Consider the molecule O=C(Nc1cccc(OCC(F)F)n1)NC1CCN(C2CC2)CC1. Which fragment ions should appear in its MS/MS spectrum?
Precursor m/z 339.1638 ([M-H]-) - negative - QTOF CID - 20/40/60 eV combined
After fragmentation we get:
92.0145(33);105.0461(4);133.0411(69);153.0477(17);173.0529(100)
339.1636(16)
